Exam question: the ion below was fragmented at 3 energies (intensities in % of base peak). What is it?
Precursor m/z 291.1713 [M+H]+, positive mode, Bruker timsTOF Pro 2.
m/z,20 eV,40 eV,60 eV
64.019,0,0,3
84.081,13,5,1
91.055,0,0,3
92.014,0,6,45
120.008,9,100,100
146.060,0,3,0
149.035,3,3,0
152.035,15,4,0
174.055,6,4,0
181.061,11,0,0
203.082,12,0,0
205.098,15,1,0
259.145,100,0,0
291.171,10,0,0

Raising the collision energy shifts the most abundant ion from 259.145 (C15H19N2O2+) to 120.008 (C6H2NO2+).
1. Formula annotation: C16H22N2O3
2. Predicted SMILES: COC(=O)c1ccc(C(=O)N(CCC2CC2)CC2CC2)[nH]1
